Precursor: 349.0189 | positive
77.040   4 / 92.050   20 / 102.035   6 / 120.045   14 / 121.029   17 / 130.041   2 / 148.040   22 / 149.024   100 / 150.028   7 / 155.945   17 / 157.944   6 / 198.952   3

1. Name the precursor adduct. [M+H]+
2. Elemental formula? C15H13BrN2O3
3. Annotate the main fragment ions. 155.945 C5H3BrN+, 149.024 C8H5O3+, 148.040 C8H6NO2+, 121.029 C7H5O2+, 120.045 C7H6NO+
4. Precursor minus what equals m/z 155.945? C10H11NO3
5. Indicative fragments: 77.040 = phenyl
6. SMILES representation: CCN(C(=O)c1cccc2c1OCO2)c1ccc(Br)cn1
7. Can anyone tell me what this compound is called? N-(5-bromopyridin-2-yl)-N-ethyl-1,3-dioxaindane-4-carboxamide
8. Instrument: Bruker timsTOF Pro 2
9. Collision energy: 60 eV
10. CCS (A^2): 169.4
